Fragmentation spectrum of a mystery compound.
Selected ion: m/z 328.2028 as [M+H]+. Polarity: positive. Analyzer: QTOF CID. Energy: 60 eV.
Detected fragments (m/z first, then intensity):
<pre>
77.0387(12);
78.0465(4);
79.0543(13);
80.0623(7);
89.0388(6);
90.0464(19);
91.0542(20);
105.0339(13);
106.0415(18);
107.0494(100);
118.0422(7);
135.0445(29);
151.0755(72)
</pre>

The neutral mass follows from [M+H]+ as 328.2028 - 1.0073 = 327.1955 Da.
Against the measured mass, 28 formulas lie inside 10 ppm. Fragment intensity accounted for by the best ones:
C12H25N9S +0.5 ppm, 100%
C16H26FN3O3 -0.9 ppm, 100%
C19H25N3O2 +2.6 ppm, 100%
C14H26ClN7 +5.2 ppm, 100%
Explained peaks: C19H25N3O2 ties C12H25N9S. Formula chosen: C19H25N3O2 (+2.6 ppm, RDBE 9).
Given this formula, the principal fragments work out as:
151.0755 C9H11O2+, loss of C10H15N3
135.0445 C8H7O2+, loss of C11H19N3
107.0494 C7H7O+, loss of C12H19N3O; hydroxybenzyl
105.0339 C7H5O+, loss of C12H21N3O
91.0542 C7H7+, loss of C12H19N3O2; benzyl/tropylium
90.0464 C7H6+, loss of C12H20N3O2
79.0543 C6H7+, loss of C13H19N3O2
Portions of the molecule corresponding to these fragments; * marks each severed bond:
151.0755 *Cc1ccc(OC)c(OC)c1
135.0445 *c1ccc(OC)c(OC)c1
The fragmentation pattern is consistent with C1CN(c2ccccn2)CCC1NCc1ccc(OC)c(OC)c1, formula C19H25N3O2.
